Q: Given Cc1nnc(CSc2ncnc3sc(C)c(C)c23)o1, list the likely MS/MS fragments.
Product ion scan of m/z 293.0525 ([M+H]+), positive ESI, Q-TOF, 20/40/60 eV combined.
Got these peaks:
over 30%: m/z 163.0329 195.0051 196.0127 209.0205 237.0157 293.0530
5 to 30%: m/z 180.9895 260.0734
CCS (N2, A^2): 160.1
